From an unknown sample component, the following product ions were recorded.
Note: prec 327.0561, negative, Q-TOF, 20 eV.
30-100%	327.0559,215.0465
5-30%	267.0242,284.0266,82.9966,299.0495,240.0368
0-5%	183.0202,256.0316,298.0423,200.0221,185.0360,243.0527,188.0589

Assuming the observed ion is [M-H]-, M is 327.0561 + 1.0073 = 328.0634 Da.
Of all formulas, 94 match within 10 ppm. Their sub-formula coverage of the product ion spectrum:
C8H17F4N2O3PS 0.0 ppm, 100%
C15H12N4O3S +1.1 ppm, 100%
C8H18ClN6O2PS -1.3 ppm, 99%
C7H13F5N4O3S +1.6 ppm, 100%
C10H13ClN8OS +3.7 ppm, 100%
Parsimony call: C15H12N4O3S (+1.1 ppm, RDBE 12) beats C7H13F5N4O3S, which covers the fragments equally but needs more heteroatom kinds.
Assigned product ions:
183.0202 C10H3N2O2-, loss of C5H8N2OS
82.9966 C4H3S-, loss of C11H8N4O3
So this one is methyl 1-[3-(thiophene-2-amido)phenyl]-1H-1,2,3-triazole-4-carboxylate, C15H12N4O3S, with SMILES COC(=O)c1cn(-c2cccc(NC(=O)c3cccs3)c2)nn1.
